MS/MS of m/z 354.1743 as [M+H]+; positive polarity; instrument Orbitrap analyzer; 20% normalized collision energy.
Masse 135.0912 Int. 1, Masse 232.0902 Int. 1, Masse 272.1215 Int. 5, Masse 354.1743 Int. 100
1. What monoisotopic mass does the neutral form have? 353.1674
2. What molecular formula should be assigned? C19H23N5S
3. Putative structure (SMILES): Cc1cnn(CC2CN(c3nc(C)nc4sc5c(c34)CCCC5)C2)c1
